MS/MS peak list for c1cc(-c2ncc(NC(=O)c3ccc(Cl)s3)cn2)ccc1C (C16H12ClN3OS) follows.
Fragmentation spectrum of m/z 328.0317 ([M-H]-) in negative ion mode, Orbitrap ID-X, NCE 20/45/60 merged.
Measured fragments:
intense (above 30% of base peak): 80.9798 [C4HS-], 116.9566 [C4H2ClS-], 328.0315 [C16H11ClN3OS-]
moderate (5-30%): 210.0667 [C12H8N3O-]
faint (below 5%): 184.0870 [C11H10N3-], 292.0548 [C16H10N3OS-]
